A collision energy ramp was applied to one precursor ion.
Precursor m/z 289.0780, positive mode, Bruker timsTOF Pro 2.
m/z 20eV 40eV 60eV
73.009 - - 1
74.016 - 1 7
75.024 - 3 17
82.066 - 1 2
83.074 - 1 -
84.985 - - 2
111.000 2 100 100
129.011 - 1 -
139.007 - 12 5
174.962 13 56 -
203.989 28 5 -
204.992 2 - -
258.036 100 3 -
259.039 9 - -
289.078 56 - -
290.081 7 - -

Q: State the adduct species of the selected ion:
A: [M+H]+
Q: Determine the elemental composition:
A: C12H17ClN2O2S
Q: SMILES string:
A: CNC1CCCN(S(=O)(=O)c2ccc(Cl)cc2)C1
